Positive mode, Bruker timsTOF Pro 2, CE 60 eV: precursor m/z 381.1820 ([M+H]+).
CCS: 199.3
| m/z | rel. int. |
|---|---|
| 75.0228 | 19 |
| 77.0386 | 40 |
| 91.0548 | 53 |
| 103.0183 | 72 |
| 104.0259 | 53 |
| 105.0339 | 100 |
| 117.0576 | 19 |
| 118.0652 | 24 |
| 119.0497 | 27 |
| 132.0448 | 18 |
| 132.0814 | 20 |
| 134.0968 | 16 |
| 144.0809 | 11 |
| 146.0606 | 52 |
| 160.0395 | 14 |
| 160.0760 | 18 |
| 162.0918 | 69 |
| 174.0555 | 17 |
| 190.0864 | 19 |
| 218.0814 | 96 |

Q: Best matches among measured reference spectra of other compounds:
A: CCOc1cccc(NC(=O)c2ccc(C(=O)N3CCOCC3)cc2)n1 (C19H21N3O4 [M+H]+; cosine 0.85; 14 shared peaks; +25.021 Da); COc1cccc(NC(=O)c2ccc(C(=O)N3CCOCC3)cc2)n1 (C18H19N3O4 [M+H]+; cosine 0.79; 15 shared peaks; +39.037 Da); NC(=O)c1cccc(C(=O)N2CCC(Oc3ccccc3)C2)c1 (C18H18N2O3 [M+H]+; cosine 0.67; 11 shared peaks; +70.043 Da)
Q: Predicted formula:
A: C22H24N2O4
Q: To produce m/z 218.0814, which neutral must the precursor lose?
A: C10H13NO
Q: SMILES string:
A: O=C(c1ccc(C(=O)N2CCC(Oc3ccccc3)C2)cc1)N1CCOCC1
